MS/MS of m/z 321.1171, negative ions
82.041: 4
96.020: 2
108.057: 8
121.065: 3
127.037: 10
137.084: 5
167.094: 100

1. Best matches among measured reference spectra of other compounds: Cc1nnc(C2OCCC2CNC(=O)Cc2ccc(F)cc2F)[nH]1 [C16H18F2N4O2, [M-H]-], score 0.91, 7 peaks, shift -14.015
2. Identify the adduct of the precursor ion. [M-H]-
3. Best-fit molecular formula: C15H16F2N4O2
4. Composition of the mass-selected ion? C15H15F2N4O2-
5. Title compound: 2-(2,5-difluorophenyl)-N-{[(2S,3S)-2-(1H-1,2,4-triazol-5-yl)oxolan-3-yl]methyl}acetamide
6. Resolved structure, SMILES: O=C(Cc1cc(F)ccc1F)NCC1CCOC1c1ncn[nH]1
7. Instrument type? Bruker timsTOF Pro 2
8. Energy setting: 40 eV
9. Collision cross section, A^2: 181.9
